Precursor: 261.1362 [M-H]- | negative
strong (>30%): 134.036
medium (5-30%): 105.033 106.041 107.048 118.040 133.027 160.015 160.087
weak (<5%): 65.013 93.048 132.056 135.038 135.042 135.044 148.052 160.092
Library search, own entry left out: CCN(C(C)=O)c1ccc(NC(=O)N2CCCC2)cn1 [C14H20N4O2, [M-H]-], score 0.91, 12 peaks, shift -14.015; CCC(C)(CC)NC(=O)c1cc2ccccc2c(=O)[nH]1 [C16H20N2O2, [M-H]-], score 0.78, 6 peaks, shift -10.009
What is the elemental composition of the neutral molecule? C13H18N4O2
Q: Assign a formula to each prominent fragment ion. 160.087 C9H10N3-, 134.036 C6H4N3O-, 106.041 C5H4N3-
Present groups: amide; urea; pyridine; pyrrolidine
Structural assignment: CC(=O)N(C)c1ccc(NC(=O)N2CCCC2)cn1
Instrument: Bruker timsTOF Pro 2
Collision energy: 60 eV
CCS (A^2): 168.6
